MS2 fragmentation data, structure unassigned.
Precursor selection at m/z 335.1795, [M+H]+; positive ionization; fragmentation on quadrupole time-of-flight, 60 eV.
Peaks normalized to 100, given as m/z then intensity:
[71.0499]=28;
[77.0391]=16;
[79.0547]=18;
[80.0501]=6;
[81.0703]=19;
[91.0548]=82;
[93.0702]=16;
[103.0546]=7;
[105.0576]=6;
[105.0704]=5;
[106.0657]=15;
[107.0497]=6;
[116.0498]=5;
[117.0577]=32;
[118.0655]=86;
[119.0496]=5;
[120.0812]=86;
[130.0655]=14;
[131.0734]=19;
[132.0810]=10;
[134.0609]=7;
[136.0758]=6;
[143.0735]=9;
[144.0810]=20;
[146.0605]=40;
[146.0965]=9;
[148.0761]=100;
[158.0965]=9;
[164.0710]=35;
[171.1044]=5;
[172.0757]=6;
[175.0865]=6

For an [M+H]+ ion, the uncharged species has mass 335.1795 - 1.0073 = 334.1722 Da.
Accurate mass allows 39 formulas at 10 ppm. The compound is C18H26N2O2S (+2.2 ppm, 7 rings plus double bonds).
So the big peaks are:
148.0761 C9H10NO+, loss of C9H17NOS
146.0605 C9H8NO+, loss of C9H19NOS
120.0812 C8H10N+, loss of C10H17NO2S
118.0655 C8H8N+, loss of C10H19NO2S
117.0577 C8H7N+, loss of C10H20NO2S
91.0548 C7H7+, loss of C11H20N2O2S
71.0499 C4H7O+, loss of C14H20N2OS
Portions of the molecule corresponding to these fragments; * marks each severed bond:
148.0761 *CNc1cc(C(*)=O)ccc1C
146.0605 *CNc1cc(C(*)=O)ccc1C
120.0812 *CNc1cc(*)ccc1C
118.0655 *CNc1cc(*)ccc1C
The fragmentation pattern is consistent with Cc1ccc(C(=O)N2CCSCC2)cc1NCCC1CCCO1, formula C18H26N2O2S.
